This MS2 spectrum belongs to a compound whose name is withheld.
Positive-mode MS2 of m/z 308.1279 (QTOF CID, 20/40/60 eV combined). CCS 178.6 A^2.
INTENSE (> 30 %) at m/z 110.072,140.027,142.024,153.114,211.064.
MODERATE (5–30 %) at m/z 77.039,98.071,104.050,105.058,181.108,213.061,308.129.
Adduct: [M+H]+
Formula: C14H18ClN5O
Smiles: Cc1nnc(CN(C)CC(=O)Nc2ccc(Cl)cc2)n1C
